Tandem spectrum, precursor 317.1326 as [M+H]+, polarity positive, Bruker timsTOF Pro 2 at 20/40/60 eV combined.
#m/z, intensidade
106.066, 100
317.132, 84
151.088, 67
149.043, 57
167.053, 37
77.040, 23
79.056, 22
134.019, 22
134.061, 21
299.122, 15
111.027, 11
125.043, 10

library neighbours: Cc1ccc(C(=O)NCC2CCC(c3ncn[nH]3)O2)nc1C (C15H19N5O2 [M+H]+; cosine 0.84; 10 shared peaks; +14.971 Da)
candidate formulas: C11H26Cl2N4S (-0.6 ppm), C17H20N2O2S (+2.5 ppm), C9H17ClN10O (-7.0 ppm); 53 CHNOPSFCl formulas within 10 ppm
formula: C17H20N2O2S
smiles: c12ccsc1CCOC2(C)CNC(=O)c1ccc(C)c(C)n1
